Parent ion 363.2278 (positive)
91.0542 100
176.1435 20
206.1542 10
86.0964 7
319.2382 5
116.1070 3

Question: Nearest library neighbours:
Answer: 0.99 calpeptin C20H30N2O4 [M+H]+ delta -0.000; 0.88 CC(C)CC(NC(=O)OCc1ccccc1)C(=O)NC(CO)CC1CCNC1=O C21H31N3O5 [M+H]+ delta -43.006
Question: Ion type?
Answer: [M+H]+
Question: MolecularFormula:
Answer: C20H30N2O4
Question: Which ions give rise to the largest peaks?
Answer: 206.1542 C13H20NO+, 176.1435 C12H18N+, 91.0542 C7H7+
Question: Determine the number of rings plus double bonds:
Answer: 7
Question: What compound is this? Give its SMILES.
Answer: CCC(C)C(NC(=O)OCc1ccccc1)C(=O)NC(C=O)CC(C)C
Question: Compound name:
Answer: Z-Ile-Leu-aldehyde
Question: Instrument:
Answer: Orbitrap ID-X
Question: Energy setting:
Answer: NCE 20
